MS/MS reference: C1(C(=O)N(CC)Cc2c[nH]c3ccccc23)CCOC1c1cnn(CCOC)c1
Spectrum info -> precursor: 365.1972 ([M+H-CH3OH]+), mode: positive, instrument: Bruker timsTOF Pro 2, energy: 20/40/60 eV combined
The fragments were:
132.081 33
134.098 14
144.081 91
146.098 23
159.092 14
160.099 13
162.116 14
365.197 100
CCS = 186.1
